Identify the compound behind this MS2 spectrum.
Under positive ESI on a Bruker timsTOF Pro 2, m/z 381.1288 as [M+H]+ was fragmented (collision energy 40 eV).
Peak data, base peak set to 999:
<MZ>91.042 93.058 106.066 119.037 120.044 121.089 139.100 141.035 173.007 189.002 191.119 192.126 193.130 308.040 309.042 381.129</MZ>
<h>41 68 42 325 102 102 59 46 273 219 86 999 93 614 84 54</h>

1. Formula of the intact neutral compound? C18H21FN2O4S
2. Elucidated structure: CCN(CC)C(=O)c1cccc(NS(=O)(=O)c2ccc(OC)cc2F)c1
